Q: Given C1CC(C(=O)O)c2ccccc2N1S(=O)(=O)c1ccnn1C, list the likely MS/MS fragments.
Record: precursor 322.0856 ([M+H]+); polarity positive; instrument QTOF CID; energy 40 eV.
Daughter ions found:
strong (>30%): 130.066 [C9H8N+] 132.081 [C9H10N+]
medium (5-30%): 83.061 [C4H7N2+] 147.023 177.079 [C10H11NO2+]
weak (<5%): 117.058 [C8H7N+] 118.065 [C8H8N+] 212.118
